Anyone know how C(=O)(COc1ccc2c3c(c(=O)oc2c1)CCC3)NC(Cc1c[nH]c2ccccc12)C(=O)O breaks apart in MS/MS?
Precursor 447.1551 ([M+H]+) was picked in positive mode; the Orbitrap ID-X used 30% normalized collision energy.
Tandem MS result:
  130.065:1.00 "C9H8N+"
  188.071:0.68 "C11H10NO2+"
  401.150:0.57 "C24H21N2O4+"
  171.092:0.23 "C11H11N2+"
  159.092:0.17 "C10H11N2+"
  200.095:0.14 "C12H12N2O+"
  170.060:0.11 "C11H8NO+"
  260.092:0.10 "C14H14NO4+"
  144.081:0.09 "C10H10N+"
  183.092:0.08 "C12H11N2+"
  215.071:0.08 "C13H11O3+"
  146.060:0.07
  203.071:0.07 "C12H11O3+"
  199.087:0.07 "C12H11N2O+"
  383.140:0.05 "C24H19N2O3+"
  185.071:0.05 "C11H9N2O+"
